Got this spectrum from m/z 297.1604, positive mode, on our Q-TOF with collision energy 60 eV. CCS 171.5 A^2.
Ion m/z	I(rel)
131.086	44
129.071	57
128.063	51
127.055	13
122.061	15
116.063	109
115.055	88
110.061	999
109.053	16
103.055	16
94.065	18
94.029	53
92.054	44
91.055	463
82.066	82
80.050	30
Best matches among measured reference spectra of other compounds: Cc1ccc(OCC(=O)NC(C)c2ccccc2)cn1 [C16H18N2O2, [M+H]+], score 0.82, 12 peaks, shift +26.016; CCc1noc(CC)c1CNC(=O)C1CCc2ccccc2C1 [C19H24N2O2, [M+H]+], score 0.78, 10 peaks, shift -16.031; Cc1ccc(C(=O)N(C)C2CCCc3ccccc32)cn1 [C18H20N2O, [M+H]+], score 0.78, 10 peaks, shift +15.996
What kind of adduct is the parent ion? [M+H]+
Elemental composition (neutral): C18H20N2O2
Neutral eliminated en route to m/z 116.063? C9H13N2O2
Proposed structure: Cc1ccc(OCC(=O)NC(c2ccccc2)C2CC2)cn1
Exam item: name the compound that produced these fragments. N-[cyclopropyl(phenyl)methyl]-2-[(6-methylpyridin-3-yl)oxy]acetamide
